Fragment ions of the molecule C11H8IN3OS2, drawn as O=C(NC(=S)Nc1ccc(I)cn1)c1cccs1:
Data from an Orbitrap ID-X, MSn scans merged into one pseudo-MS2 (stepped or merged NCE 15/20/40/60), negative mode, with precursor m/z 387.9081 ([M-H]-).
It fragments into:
41.998|1.000
56.980|0.082
57.975|0.031
82.996|0.506
126.001|0.643
126.904|0.297
218.941|0.065
328.923|0.024
